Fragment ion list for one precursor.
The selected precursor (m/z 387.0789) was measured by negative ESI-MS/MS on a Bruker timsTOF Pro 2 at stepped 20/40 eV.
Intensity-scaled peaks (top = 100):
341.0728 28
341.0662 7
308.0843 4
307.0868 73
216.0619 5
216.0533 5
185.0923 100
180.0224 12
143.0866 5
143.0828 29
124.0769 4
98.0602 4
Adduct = [M+HCOO]-
Formula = C15H19ClN2O3S
Name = 1-(2-{[(4-chlorophenyl)methyl]sulfanyl}acetyl)-4-hydroxypiperidine-4-carboxamide
Smiles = NC(=O)C1(O)CCN(C(=O)CSCc2ccc(Cl)cc2)CC1
